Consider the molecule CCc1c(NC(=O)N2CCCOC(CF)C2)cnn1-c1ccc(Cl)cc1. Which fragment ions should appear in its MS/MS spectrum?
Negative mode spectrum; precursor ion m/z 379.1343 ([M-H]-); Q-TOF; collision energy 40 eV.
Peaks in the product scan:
```
[219.0330,100] C11H8ClN2O-
[246.0443,91] C12H9ClN3O-
[82.0658,43] C5H8N-
[231.0202,40]
[176.0267,36]
[94.0661,29] C6H8N-
[301.0854,15] C15H14ClN4O-
[359.1286,14] C18H20ClN4O2-
[164.0145,13]
[203.0376,11]
[112.0771,11] C6H10NO-
[92.0497,11] C6H6N-
```
Ion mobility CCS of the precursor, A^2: 194.4
